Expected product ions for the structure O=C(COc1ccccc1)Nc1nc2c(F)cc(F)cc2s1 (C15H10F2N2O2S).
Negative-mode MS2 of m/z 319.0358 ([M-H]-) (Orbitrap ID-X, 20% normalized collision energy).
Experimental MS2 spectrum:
184.9981 | 13 (C7H3F2N2S-); 185.9823 | 3; 261.0292 | 3; 319.0348 | 100 (C15H9F2N2O2S-)
